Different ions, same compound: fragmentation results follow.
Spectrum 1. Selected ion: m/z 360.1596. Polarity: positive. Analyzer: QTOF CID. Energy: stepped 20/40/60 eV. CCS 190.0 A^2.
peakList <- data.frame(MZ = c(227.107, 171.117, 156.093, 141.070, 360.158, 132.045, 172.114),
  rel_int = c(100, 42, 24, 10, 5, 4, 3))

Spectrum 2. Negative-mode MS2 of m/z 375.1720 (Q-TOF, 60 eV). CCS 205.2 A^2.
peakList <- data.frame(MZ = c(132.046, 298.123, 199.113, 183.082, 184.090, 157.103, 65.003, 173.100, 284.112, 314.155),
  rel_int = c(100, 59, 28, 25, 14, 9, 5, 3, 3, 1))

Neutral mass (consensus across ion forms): 376.1789 from 360.1596 as [M+H-NH3]+, 376.1793 from 375.1720 as [M-H]-
FORMULA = C23H24N2O3
FRAGMENTS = from the [M-H]- precursor, 298.123 C21H16NO-; 199.113 C14H15O-; 184.090 C13H12O-; 183.082 C13H11O-; 132.046 C8H6NO-
SMILES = CC(C)(C)c1ccc(-c2ccc(C(=O)Nc3ccccc3CC(N)=O)o2)cc1
